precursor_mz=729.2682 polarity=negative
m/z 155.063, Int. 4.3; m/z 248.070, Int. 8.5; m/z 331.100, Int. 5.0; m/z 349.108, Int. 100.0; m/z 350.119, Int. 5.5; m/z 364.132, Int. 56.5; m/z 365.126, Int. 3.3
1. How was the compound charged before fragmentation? [2M-H]-
2. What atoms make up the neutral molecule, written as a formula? C20H19N3O4
3. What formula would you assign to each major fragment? 364.132 C20H18N3O4-, 248.070 C11H10N3O4-, 155.063 C10H7N2-
4. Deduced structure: COc1ccc(O)cc1C(=O)N1Cc2ccccc2CC1c1nnc(C)o1
5. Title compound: 4-methoxy-3-[3-(5-methyl-1,3,4-oxadiazol-2-yl)-1,2,3,4-tetrahydroisoquinoline-2-carbonyl]phenol
6. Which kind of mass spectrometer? Bruker timsTOF Pro 2
7. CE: 40 eV
8. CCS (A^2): 258.9
